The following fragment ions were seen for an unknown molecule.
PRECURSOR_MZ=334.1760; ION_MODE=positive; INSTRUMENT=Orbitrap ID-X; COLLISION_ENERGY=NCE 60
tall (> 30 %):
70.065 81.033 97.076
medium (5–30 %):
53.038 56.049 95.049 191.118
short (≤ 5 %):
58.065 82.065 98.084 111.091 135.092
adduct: [M+H]+
formula: C17H23N3O4
groups: amide; alcohol; tertiary amine; piperazine; furan
smiles: O=C(CN1CCN(CC(O)c2ccco2)CC1)NCc1ccco1
